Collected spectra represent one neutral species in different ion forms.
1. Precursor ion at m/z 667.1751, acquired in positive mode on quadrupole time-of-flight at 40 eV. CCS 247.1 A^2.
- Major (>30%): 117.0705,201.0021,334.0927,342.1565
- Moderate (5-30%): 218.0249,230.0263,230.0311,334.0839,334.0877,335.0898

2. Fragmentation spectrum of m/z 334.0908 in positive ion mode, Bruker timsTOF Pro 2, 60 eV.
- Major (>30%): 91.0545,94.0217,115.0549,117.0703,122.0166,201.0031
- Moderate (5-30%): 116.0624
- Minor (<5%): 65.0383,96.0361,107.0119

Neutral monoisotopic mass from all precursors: 333.0839 from 667.1751 as [2M+H]+, 333.0835 from 334.0908 as [M+H]+.
Top-ranked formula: C17H16FNO3S
Which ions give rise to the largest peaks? from the [M+H]+ precursor, 201.0031 C8H6FO3S+; 122.0166 C7H3FO+; 117.0703 C9H9+; 94.0217 C6H3F+; 91.0545 C7H7+
Enter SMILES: c1ccc2c(c1)CC2CNC(=O)c1cc(S(C)(=O)=O)ccc1F
